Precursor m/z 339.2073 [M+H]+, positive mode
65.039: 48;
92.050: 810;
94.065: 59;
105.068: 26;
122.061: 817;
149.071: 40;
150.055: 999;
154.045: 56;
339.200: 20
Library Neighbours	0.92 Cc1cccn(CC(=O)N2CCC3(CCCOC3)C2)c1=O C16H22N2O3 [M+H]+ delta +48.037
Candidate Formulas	C21H26N2O2 (+1.8 ppm), C16H26F4N2O (+5.6 ppm), C16H32FO4P (-6.5 ppm); 29 CHNOPSFCl formulas within 10 ppm
Formula	C21H26N2O2
Fragments	150.055 C8H8NO2+, 122.061 C7H8NO+, 92.050 C6H6N+
Smiles	Cc1cccc(C2(CNC(=O)Cn3cccc(C)c3=O)CCCC2)c1
Name	2-(3-methyl-2-oxo-1,2-dihydropyridin-1-yl)-N-{[1-(3-methylphenyl)cyclopentyl]methyl}acetamide
Instrument	Bruker timsTOF Pro 2
Collision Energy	20/40/60 eV combined
Ccs	190.8
